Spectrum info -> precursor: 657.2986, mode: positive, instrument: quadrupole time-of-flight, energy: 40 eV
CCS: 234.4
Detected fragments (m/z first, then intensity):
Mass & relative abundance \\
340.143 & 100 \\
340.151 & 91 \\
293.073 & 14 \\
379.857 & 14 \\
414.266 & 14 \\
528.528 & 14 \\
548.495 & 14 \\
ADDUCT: [2M+Na]+
NEUTRAL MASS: 317.1540
FORMULA: C17H20FN3O2
PRECURSOR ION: C34H40F2N6NaO4+
